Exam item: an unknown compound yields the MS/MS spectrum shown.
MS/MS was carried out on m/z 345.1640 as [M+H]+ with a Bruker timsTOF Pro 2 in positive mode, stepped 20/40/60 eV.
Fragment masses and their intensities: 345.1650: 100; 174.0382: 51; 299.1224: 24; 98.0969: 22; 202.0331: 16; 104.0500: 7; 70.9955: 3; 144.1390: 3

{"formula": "C19H24N2O2S", "groups": "amide, benzene ring, piperidine, thiazole", "smiles": "CCOC1CCN(C(=O)Cc2csc(-c3ccccc3)n2)CC1C"}
